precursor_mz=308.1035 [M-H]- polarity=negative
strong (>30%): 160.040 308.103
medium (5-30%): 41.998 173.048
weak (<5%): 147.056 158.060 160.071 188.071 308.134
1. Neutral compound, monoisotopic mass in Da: 309.1113
2. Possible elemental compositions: C9H16F5N3O3 (-1.3 ppm), C17H15N3O3 (-1.8 ppm), C9H17ClFN7O2 (-2.8 ppm), C10H20F4NO3P (-3.0 ppm); 21 CHNOPSFCl formulas within 5 ppm
3. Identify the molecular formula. C17H15N3O3
4. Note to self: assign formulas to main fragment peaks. 173.048 C10H7NO2-, 160.040 C9H6NO2-, 41.998 CNO-
5. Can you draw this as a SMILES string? Cc1ccc2c(c1)C(=O)N(C(C)C(=O)Nc1cccnc1)C2=O
6. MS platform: Orbitrap ID-X
7. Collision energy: merged NCE 20/30/60
